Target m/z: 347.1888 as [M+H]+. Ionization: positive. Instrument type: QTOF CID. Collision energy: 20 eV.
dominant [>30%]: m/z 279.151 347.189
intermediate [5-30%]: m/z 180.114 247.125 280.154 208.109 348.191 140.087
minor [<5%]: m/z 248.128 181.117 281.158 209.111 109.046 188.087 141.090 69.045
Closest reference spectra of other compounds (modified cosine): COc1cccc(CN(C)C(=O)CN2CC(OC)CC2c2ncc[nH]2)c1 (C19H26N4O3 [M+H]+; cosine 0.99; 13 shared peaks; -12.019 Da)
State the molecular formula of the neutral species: C18H23FN4O2
MS2 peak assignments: 279.151 C15H20FN2O2+; 247.125 C14H16FN2O+; 208.109 C10H14N3O2+; 140.087 C8H11FN+
Functional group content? amide; methoxy; tertiary amine; benzene ring; pyrrolidine; imidazole; aryl fluoride
Structural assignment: COC1CC(c2ncc[nH]2)N(CC(=O)N(C)Cc2ccccc2F)C1
Best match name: N-[(2-fluorophenyl)methyl]-2-[(4R)-2-(1H-imidazol-2-yl)-4-methoxypyrrolidin-1-yl]-N-methylacetamide
